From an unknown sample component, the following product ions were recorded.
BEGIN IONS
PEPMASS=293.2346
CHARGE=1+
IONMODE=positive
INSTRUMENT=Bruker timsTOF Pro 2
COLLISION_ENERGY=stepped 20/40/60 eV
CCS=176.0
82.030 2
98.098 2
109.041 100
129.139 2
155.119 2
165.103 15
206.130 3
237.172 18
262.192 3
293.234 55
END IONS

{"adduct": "[M+H]+", "formula": "C16H28N4O", "groups": "amide; secondary amine; piperidine; pyrazole", "smiles": "CNCC1CCCN(C(=O)c2cnn(C(C)(C)C)c2C)C1"}
